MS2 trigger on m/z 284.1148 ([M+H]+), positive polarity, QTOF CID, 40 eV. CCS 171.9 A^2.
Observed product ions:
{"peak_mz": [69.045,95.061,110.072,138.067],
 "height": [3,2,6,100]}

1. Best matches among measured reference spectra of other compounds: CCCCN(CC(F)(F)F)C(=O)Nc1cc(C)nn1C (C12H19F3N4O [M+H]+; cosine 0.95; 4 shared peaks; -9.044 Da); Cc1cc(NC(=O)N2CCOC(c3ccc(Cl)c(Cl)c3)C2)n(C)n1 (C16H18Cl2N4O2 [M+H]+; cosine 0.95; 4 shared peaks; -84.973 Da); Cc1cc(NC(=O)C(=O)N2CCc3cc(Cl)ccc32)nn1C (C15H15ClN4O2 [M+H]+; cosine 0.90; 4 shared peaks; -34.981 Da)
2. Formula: C14H13N5O2
3. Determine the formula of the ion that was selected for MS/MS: C14H14N5O2+
4. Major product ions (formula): 138.067 C6H8N3O+, 110.072 C5H8N3+
5. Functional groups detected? amide; pyridine; pyrazole
6. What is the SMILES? Cc1cc(NC(=O)c2cc(-c3cccnc3)on2)n(C)n1
7. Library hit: N-(1,3-dimethyl-1H-pyrazol-5-yl)-5-(pyridin-3-yl)-1,2-oxazole-3-carboxamide
